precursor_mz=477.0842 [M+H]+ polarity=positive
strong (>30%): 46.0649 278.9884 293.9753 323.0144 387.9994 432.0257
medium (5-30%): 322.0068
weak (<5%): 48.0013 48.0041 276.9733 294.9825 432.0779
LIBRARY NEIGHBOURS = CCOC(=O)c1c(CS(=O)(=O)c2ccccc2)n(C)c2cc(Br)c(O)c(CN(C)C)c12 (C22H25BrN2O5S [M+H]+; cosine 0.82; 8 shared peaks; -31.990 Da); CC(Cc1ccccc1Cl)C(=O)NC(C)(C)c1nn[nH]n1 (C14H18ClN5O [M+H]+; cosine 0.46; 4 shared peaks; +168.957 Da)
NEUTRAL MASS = 476.0769
FORMULA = C22H25BrN2O3S
FRAGMENTS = 432.0257 C20H19BrNO3S+; 387.9994 C18H15BrNO2S+; 293.9753 C12H9BrNO3+
NEUTRAL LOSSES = C2H7N (dimethylamine or ethylamine) to 432.0257
SMILES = CCOC(=O)c1c(CSc2ccccc2)n(C)c2cc(Br)c(O)c(CN(C)C)c12
NAME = Arbidol
INSTRUMENT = Orbitrap ID-X
COLLISION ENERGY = NCE 30%
